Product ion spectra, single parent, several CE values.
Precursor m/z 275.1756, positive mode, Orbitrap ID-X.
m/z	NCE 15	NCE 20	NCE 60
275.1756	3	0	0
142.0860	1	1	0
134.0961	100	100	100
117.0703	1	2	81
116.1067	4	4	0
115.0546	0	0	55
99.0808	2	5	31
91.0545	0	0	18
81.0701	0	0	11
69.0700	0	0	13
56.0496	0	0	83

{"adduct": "[M+H]+", "fragments": "134.0961 C9H12N+; 117.0703 C9H9+; 115.0546 C9H7+; 99.0808 C6H11O+; 91.0545 C7H7+; 81.0701 C6H9+; 69.0700 C5H9+; 56.0496 C3H6N+", "formula": "C16H22N2O2", "smiles": "O=C(NCC1CCOCC1)NC1(c2ccccc2)CC1"}
